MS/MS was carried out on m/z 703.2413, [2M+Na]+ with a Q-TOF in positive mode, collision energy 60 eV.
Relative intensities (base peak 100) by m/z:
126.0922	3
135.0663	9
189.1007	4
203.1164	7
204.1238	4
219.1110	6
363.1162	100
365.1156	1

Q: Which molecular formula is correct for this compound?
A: C16H21FN2O3S
Q: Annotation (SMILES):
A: CC(=O)N(CC1CCCN1S(=O)(=O)c1ccccc1F)C1CC1
